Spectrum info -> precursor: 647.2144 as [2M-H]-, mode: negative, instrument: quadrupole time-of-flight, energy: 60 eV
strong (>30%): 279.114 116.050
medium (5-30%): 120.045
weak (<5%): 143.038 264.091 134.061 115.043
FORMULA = C18H16N2O4
RDBE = 12
SMILES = COc1ccc(C(NC(=O)c2cc3ccccc3[nH]2)C(=O)O)cc1
NAME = 2-[(1H-indol-2-yl)formamido]-2-(4-methoxyphenyl)acetic acid
